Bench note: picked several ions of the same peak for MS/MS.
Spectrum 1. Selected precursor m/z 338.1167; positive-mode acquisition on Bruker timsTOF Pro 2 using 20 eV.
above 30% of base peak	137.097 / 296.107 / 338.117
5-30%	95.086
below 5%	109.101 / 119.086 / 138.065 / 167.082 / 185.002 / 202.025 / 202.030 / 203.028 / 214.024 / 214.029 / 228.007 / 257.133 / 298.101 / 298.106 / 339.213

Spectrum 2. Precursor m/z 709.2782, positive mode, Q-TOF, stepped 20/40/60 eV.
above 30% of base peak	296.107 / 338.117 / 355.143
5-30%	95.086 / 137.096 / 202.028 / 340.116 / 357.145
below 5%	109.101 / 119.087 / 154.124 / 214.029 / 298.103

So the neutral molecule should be 354.1360 from 338.1167 as [M+H-NH3]+; 354.1355 from 709.2782 as [2M+H]+.
Assigned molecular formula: C15H22N4O4S
Assign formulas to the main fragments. from the [2M+H]+ precursor, 355.143 C15H23N4O4S+, 338.117 C15H20N3O4S+, 202.028 C6H8N3O3S+, 137.096 C9H13O+, 95.086 C7H11+
Compound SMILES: NC(=O)CC(NC(=O)c1ccnc(S(N)(=O)=O)c1)C1CCCCC1
